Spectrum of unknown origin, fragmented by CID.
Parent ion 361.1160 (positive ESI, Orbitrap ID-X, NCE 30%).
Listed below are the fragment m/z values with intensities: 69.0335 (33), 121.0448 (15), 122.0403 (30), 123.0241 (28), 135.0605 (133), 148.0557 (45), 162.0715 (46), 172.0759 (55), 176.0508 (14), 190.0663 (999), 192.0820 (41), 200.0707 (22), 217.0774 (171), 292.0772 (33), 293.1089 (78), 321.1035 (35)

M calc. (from [M+H]+): 361.1160 - 1.0073 = 360.1087 Da
Of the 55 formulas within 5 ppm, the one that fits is C19H15F3N2O2 (+0.4 ppm, RDBE 12).
Peak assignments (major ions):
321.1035 C19H14FN2O2+, loss of F2H2
293.1089 C18H14FN2O+, loss of CH2F2O
217.0774 C12H10FN2O+, loss of C7H6F2O
192.0820 C11H11FNO+, loss of C8H5F2NO
190.0663 C11H9FNO+, loss of C8H7F2NO
172.0759 C11H10NO+, loss of C8H6F3NO
162.0715 C10H9FN+, loss of C9H7F2NO2
148.0557 C9H7FN+, loss of C10H9F2NO2
Matched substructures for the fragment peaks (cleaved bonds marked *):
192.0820 *CCc1coc(-c2ccc(F)cc2)n1
190.0663 *CCc1coc(-c2ccc(F)cc2)n1
172.0759 *CCc1coc(-c2ccc(*)cc2)n1
Verdict: 2,2-difluoro-N-{2-[2-(4-fluorophenyl)-1,3-oxazol-4-yl]ethyl}-2-phenylacetamide, formula C19H15F3N2O2, SMILES c1ccccc1C(F)(F)C(=O)NCCc1coc(-c2ccc(F)cc2)n1.
